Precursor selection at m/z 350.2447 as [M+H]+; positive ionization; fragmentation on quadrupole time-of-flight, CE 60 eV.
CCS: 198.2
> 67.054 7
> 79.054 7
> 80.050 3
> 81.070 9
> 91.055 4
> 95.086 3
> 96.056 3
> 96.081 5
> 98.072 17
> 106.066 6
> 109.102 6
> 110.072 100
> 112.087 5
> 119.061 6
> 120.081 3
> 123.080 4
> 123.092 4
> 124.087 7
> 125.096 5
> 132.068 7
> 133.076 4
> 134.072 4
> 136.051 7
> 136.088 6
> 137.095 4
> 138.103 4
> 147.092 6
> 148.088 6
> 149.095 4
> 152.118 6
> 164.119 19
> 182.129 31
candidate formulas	C16H32FN3O4 (-0.7 ppm), C19H31N3O3 (+2.5 ppm), C17H33F2N3S (+3.1 ppm); 17 CHNOPSFCl formulas within 10 ppm
formula	C19H31N3O3
groups	amide; pyrazole
smiles	CC(C)C1CC(CC(=O)Nc2cc(C3CCCOC3)nn2C)CCO1
